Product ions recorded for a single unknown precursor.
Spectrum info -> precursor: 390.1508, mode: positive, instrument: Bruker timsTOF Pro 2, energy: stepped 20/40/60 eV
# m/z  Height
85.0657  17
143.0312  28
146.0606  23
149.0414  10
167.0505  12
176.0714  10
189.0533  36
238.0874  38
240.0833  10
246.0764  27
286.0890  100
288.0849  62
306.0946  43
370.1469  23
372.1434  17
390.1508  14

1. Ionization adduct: [M+H]+
2. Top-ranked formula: C18H22F3NO5
3. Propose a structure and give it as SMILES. CC(Oc1ccccc1C(F)(F)F)C(=O)N(CCC(=O)O)C1CCOCC1
4. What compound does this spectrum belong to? 3-[N-(oxan-4-yl)-2-[2-(trifluoromethyl)phenoxy]propanamido]propanoic acid
